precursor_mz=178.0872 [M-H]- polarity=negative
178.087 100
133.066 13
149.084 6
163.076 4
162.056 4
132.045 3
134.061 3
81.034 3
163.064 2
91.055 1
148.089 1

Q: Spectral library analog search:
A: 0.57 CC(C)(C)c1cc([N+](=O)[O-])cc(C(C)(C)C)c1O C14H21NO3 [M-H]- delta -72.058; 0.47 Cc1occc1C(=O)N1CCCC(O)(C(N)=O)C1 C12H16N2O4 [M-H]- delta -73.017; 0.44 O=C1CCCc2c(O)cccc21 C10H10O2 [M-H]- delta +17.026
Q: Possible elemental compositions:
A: C10H13NO2 (-0.8 ppm), C5H14ClN5 (+3.9 ppm)
Q: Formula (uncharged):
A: C10H13NO2
Q: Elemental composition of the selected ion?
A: C10H12NO2-
Q: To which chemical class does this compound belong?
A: Lipids and lipid-like molecules > Prenol lipids > Monoterpenoids
Q: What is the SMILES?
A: Cc1cc(O)c(C(C)C)cc1N=O
Q: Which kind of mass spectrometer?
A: Orbitrap ID-X, MSn scans merged into one pseudo-MS2
Q: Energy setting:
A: NCE 20/40/45/60 merged
